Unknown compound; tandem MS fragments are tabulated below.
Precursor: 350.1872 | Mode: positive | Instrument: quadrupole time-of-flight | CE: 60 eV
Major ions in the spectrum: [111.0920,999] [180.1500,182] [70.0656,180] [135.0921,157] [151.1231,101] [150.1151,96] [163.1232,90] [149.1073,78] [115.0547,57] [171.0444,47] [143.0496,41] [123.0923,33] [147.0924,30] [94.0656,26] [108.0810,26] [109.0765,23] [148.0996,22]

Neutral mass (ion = [M+H]+): 350.1872 - 1.0073 = 349.1799 Da.
Of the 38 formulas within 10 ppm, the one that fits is C21H23N3O2 (+2.6 ppm, RDBE 12).
Assigned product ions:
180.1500 C10H18N3+, loss of C11H6O2
163.1232 C10H15N2+, loss of C11H9NO2
151.1231 C9H15N2+, loss of C12H9NO2
150.1151 C9H14N2+, loss of C12H10NO2
149.1073 C9H13N2+, loss of C12H11NO2
135.0921 C8H11N2+, loss of C13H13NO2
115.0547 C9H7+, loss of C12H17N3O2
111.0920 C6H11N2+, loss of C15H13NO2
70.0656 C4H8N+, loss of C17H16N2O2; pyrrolinium (proline/pyrrolidine immonium)
Here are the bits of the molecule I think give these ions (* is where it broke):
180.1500 *N1CCCC1c1c(C)nn(C)c1C
163.1232 *CCCC(*)c1c(C)nn(C)c1C
151.1231 *CCC(*)c1c(C)nn(C)c1C
150.1151 *CCC(*)c1c(C)nn(C)c1C
Match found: C21H23N3O2 / Cc1nn(C)c(C)c1C1CCCN1C(=O)c1ccc2ccccc2c1O
